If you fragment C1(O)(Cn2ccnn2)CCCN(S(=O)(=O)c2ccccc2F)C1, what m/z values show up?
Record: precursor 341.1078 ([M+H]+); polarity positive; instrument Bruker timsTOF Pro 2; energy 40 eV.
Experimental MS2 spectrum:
[94.0663, 16.8]
[95.0304, 51.6]
[95.0739, 6.0]
[111.0250, 10.5]
[123.0363, 14.5]
[142.9972, 6.6]
[158.9917, 100.0]
[254.0661, 43.8]
CCS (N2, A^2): 171.8
